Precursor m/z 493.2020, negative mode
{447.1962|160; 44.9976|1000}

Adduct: [M+HCOO]-
Formula: C24H28N6OS
Groups: amide, aniline nitrogen, thioether, benzene ring, pyridine, piperazine, imidazole
Smiles: O=C(Cn1ccnc1-c1ccnc(N2CCSCC2)c1)N1CCN(c2ccccc2)CC1
Name: 1-(4-PHENYLPIPERAZIN-1-YL)-2-{2-[2-(THIOMORPHOLIN-4-YL)PYRIDIN-4-YL]-1H-IMIDAZOL-1-YL}ETHAN-1-ONE
Instrument: Orbitrap ID-X
Collision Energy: NCE 15%
